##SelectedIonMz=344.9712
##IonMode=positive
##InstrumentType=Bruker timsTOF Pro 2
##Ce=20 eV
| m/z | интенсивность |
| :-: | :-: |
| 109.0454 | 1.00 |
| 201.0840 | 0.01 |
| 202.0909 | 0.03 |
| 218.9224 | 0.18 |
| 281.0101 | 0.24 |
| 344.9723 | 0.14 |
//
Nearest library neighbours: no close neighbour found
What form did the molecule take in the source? [M+H]+
Q: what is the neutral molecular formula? C12H10BrFN2O2S
Give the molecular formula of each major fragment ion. 218.9224 C5H4BrN2OS+, 109.0454 C7H6F+
Which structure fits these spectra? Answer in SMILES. O=S(=O)(Cc1cccc(F)c1)Nc1ccc(Br)cn1
